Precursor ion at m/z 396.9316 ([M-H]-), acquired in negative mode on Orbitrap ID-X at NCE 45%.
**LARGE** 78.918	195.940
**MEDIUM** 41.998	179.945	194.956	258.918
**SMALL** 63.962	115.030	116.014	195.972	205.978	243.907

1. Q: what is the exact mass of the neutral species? 397.9394
2. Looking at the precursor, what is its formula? C14H10BrN2O3S2-
3. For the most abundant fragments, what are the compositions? 258.918 C7H4BrN2O2S-, 243.907 C7H3BrNO2S-, 179.945 C7H3BrN-, 78.918 Br-, 63.962 O2S-, 41.998 CNO-
4. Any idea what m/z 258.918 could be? C7H4BrN2O2S-
5. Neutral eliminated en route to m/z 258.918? C7H6OS
6. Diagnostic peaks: 78.918 = bromide; 41.998 = cyanate
7. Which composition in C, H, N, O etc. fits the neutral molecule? C14H11BrN2O3S2
8. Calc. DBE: 10
9. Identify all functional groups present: amide; nitrile; sulfonamide; benzene ring; thiophene; aryl bromide
10. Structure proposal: Cc1sccc1CC(=O)NS(=O)(=O)c1cc(Br)cc(C#N)c1
